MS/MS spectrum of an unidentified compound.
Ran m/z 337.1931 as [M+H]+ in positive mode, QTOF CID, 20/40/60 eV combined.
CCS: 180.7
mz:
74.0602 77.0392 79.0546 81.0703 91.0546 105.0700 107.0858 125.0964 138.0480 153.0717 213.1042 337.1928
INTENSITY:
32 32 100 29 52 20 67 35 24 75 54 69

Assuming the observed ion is [M+H]+, M is 337.1931 - 1.0073 = 336.1858 Da.
Taking C18H25FN2O3 from the 33 candidates at 10 ppm (+2.7 ppm error, RDBE 7).
Subformula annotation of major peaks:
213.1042 C10H14FN2O2+, loss of C8H12O
153.0717 C9H10FO+, loss of C9H16N2O2
125.0964 C8H13O+, loss of C10H13FN2O2
107.0858 C8H11+, loss of C10H15FN2O3
91.0546 C7H7+, loss of C11H19FN2O3; benzyl/tropylium
79.0546 C6H7+, loss of C12H19FN2O3
74.0602 C3H8NO+, loss of C15H18FNO2
The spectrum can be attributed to 1-(2-cyclopropyloxan-4-yl)-3-[1-(4-fluoro-3-methoxyphenyl)ethyl]urea, C18H25FN2O3, COc1cc(C(C)NC(=O)NC2CCOC(C3CC3)C2)ccc1F.
